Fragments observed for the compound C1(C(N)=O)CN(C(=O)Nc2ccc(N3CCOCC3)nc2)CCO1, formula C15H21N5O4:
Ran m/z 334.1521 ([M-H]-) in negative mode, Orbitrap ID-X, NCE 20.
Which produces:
#1 129.0664[100%]
#2 334.1523[17%]
#3 86.0242[7%]
#4 111.0558[6%]
#5 178.0981[5%]
#6 155.0457[4%]
#7 41.9980[4%]
#8 247.1196[3%]
